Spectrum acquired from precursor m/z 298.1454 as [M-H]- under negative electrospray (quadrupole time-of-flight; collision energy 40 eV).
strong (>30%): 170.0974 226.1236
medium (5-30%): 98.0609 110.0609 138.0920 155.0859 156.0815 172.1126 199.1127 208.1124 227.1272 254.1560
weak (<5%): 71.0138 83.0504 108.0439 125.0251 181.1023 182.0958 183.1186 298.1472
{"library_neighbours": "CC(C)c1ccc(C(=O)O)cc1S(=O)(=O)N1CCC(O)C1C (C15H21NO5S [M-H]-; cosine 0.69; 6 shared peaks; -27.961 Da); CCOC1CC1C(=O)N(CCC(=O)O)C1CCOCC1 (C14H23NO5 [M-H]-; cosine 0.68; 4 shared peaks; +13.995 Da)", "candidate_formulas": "C10H23ClFN5O2 (+0.8 ppm), C13H24F3NOS (-1.3 ppm), C18H21NO3 (+1.8 ppm), C16H23F2NS (+2.5 ppm), C11H26NO6P (+9.7 ppm); 26 CHNOPSFCl formulas within 10 ppm", "formula": "C18H21NO3", "groups": "carboxylic acid, amide, benzene ring, piperidine, pyrrolidine", "smiles": "Cc1ccc(C23CC2CN(C(=O)C2CCC2C(=O)O)C3)cc1"}
